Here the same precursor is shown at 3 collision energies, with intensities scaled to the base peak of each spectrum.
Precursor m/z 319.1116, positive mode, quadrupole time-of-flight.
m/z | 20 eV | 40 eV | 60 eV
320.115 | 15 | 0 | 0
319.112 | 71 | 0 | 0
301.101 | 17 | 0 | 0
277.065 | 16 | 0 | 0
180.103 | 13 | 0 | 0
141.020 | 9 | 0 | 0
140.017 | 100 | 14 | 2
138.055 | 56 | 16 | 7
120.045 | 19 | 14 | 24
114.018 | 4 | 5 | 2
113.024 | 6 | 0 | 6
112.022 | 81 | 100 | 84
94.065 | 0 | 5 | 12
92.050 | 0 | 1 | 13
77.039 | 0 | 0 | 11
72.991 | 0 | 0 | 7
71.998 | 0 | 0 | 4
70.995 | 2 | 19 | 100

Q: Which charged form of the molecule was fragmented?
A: [M+H]+
Q: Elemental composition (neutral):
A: C16H18N2O3S
Q: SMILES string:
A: Cc1nc(CC(=O)Nc2ccc(C(=O)OC(C)C)cc2)cs1
